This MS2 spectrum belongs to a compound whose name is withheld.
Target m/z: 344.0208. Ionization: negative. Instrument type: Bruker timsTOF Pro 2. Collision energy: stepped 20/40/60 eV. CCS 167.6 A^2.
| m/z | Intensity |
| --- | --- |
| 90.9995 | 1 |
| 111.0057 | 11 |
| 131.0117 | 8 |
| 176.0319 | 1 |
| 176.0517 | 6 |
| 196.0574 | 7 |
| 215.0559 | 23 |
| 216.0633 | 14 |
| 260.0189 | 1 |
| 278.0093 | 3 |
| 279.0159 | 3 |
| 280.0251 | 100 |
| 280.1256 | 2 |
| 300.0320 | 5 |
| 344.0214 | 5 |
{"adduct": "[M-H]-", "formula": "C14H10F3NO4S", "groups": "carboxylic acid, aniline nitrogen, sulfonamide, benzene ring, aryl fluoride", "smiles": "C(C(=O)O)c1cccc(NS(=O)(=O)c2c(F)cc(F)cc2F)c1"}
